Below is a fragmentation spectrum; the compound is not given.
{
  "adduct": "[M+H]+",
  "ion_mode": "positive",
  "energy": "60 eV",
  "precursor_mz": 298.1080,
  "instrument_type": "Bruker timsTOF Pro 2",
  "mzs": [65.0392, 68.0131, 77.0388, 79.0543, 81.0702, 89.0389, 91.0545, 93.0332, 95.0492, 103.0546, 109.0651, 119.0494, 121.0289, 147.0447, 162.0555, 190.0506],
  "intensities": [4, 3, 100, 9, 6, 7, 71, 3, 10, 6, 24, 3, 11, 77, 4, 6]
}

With [M+H]+ as the ion type, we get M = 298.1080 - 1.0073 = 297.1007.
Formula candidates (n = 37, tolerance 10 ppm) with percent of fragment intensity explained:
C14H16FNO5 -1.8 ppm, 99%
C17H15NO4 +2.1 ppm, 99%
C12H16ClN5O2 +5.0 ppm, 99%
C11H16N5O3P +5.5 ppm, 99%
C10H12FN7O3 +7.3 ppm, 99%
Rather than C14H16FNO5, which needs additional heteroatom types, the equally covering C17H15NO4 is selected (+2.1 ppm, RDBE 11).
Reading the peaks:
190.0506 C10H8NO3+, loss of C7H8O
147.0447 C9H7O2+, loss of C8H9NO2
121.0289 C7H5O2+, loss of C10H11NO2
109.0651 C7H9O+, loss of C10H7NO3
95.0492 C6H7O+, loss of C11H9NO3
91.0545 C7H7+, loss of C10H9NO4
89.0389 C7H5+, loss of C10H11NO4
79.0543 C6H7+, loss of C11H9NO4
77.0388 C6H5+, loss of C11H11NO4; phenyl
Identified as Cc1ccc(C(C)NC(=O)c2cc(=O)c3ccccc3o2)o1 (molecular formula C17H15NO4).
